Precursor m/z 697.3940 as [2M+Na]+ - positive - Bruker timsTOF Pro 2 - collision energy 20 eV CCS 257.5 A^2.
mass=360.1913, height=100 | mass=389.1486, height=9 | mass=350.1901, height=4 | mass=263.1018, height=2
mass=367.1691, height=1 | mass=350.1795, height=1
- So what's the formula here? C18H23N7
- Main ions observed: 360.1913 C18H23N7Na+
- Any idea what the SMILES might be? Cc1cccc(C)c1-n1nnnc1CN1CCCC1Cn1cccn1
